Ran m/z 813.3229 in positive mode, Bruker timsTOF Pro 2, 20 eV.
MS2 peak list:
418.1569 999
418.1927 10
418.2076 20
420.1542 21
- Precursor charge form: [2M+Na]+
- Which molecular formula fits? C22H25N3O2S
